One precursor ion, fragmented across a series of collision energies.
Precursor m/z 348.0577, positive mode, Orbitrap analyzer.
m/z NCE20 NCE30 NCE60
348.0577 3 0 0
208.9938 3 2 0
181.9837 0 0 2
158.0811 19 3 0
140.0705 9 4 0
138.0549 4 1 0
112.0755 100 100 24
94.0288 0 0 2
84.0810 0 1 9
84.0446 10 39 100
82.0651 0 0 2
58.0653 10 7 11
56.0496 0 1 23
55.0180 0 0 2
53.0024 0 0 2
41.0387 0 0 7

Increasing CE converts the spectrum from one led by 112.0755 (C6H10NO+) to one led by 84.0446 (C4H6NO+).
Q: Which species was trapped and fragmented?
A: [M+H]+
Q: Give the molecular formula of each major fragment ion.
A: 112.0755 C6H10NO+; 84.0446 C4H6NO+; 58.0653 C3H8N+; 56.0496 C3H6N+
Q: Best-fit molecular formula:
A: C16H14ClN3O2S
Q: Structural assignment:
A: CCN1CC(c2nc(-c3sc4ccccc4c3Cl)no2)CC1=O
Q: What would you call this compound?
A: 4-[3-(3-chloro-1-benzothiophen-2-yl)-1,2,4-oxadiazol-5-yl]-1-ethylpyrrolidin-2-one
